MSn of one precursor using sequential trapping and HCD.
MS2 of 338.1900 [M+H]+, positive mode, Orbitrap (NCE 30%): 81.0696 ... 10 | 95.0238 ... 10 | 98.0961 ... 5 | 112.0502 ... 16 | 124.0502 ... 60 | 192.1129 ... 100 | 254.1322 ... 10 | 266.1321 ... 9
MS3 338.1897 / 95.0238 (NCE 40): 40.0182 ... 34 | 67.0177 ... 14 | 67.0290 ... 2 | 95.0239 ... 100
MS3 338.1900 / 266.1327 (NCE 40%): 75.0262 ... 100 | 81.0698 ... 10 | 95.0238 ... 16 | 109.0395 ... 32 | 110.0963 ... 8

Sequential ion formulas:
C17H28N3O2S+, minus C13H25NOS gives C4H3N2O+
C17H28N3O2S+, minus C4H8O gives C13H20N3OS+
Q: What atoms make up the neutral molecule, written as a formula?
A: C17H27N3O2S
Q: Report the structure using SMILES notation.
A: N1(C(=O)c2ccn(C3CCOCC3)n2)CCCCC(SCC)C1
